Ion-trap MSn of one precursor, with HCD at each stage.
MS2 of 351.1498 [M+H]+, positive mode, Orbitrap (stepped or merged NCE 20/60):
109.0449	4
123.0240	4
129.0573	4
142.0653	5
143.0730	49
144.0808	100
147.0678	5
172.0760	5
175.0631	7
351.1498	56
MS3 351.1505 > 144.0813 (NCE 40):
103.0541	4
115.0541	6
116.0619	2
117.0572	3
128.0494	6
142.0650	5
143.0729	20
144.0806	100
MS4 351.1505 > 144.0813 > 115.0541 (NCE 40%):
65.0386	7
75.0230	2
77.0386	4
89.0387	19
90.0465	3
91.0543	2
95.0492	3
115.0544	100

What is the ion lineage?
C21H20FN2O2+ -(C11H10FNO2)-> C10H10N+ -(CH3N)-> C9H7+
formula: C21H19FN2O2
smiles: Cc1cc(C(=O)N2CCC(O)(c3ccc(F)cc3)C2)c2ccccc2n1
